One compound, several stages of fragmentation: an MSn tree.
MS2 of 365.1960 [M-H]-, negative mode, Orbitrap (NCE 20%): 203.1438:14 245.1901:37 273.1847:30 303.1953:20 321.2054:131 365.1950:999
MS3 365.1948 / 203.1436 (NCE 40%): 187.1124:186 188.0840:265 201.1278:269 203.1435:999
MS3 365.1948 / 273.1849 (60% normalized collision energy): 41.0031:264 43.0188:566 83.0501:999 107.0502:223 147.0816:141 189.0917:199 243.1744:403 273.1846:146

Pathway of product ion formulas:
C20H29O6-, minus C6H10O5 gives C14H19O-
C20H29O6-, minus C2H4O4 gives C18H25O2-
Formula	C20H30O6
Class	Furanones
Smiles	C1CC2(C)C(CC(O)C(O)C23CO3)C(C)(CCC2=CC(O)OC2=O)C1C
Name	challenge-230
